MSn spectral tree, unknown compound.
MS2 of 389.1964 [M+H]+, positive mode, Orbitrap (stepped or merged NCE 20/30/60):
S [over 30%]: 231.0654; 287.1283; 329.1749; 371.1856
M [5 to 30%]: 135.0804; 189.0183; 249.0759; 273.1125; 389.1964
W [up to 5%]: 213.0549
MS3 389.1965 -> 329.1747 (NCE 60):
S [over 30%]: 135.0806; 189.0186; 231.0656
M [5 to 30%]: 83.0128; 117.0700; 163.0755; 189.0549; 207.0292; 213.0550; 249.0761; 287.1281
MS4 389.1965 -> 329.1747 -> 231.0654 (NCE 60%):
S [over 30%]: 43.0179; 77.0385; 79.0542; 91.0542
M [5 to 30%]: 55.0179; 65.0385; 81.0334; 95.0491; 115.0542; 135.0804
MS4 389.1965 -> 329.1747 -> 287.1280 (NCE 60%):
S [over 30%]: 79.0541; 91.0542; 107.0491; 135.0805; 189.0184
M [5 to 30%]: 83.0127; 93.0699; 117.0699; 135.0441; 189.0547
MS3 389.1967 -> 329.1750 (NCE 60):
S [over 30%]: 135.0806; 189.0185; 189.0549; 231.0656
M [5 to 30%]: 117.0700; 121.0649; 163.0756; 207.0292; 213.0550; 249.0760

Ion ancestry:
C22H29O6+ -(C2H4O2)-> C20H25O4+ -(C7H14)-> C13H11O4+
C22H29O6+ -(C2H4O2)-> C20H25O4+ -(C3H6)-> C17H19O4+
formula	C22H28O6
smiles	CCCC(CC(=O)O)c1c(O)c2c(c3c1OC(C)(C)C=C3)OC(C)C(C)C2=O
name	Calolongic acid
